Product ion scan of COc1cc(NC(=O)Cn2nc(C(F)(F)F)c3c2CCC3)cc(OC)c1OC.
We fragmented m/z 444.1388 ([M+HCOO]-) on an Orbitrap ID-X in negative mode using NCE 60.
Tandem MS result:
68.9956 126 CF3-
149.0120 50
149.0522 85 C8H6FN2-
152.0355 229
161.0335 24 C6H4F3N2-
163.9992 306
169.0586 45 C8H7F2N2-
175.0491 342 C7H6F3N2-
179.0227 999
194.0462 614 C9H8NO4-
325.0717 35
368.0878 796
383.1115 27
